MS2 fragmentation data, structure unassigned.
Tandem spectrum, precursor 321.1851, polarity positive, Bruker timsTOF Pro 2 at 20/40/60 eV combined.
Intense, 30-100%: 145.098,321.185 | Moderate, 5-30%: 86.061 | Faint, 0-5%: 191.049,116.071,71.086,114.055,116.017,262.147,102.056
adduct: [M+H]+
fragments: 145.098 C6H13N2O2+; 116.071 C5H10NO2+; 86.061 C4H8NO+
formula: C14H28N2O4S
rdbe: 2
groups: amide; sulfonamide; morpholine
smiles: CNC(=O)C1CN(S(=O)(=O)CC(C(C)C)C(C)C)CCO1
